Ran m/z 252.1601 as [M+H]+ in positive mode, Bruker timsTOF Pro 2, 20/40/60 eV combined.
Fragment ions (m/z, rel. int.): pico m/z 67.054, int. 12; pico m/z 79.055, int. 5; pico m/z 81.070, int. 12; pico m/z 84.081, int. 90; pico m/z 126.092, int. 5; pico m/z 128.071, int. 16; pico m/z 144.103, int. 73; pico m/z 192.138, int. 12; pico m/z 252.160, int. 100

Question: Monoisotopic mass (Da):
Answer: 251.1521
Question: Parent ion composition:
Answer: C14H22NO3+
Question: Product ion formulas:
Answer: 192.138 C12H18NO+; 144.103 C7H14NO2+; 128.071 C6H10NO2+; 126.092 C7H12NO+; 84.081 C5H10N+; 81.070 C6H9+; 79.055 C6H7+; 67.054 C5H7+
Question: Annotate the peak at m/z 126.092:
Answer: C7H12NO+
Question: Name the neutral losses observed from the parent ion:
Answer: C2H4O2 (acetic acid) to 192.138
Question: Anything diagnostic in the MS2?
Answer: 84.081 = tetrahydropyridinium (piperidine type)
Question: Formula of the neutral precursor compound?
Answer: C14H21NO3
Question: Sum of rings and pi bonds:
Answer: 5
Question: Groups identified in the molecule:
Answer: carboxylic acid; amide; piperidine
Question: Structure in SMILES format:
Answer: O=C(O)CC1CCCCN1C(=O)CC1C=CCC1
